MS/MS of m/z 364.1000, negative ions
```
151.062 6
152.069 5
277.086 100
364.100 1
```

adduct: [M-H]-
candidate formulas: C16H20ClN5OS (-1.2 ppm), C16H26Cl2NO2P (-1.5 ppm), C10H16FN7O7 (-6.2 ppm), C14H21FNO7P (+9.1 ppm), C17H12FN7O2 (+9.9 ppm); 108 CHNOPSFCl formulas within 10 ppm
formula: C16H20ClN5OS
smiles: c1cc(Cl)ccc1CN1CCN(C(=O)Nc2nnc(CC)s2)CC1
instrument: Bruker timsTOF Pro 2
collision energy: 40 eV
ccs: 211.3
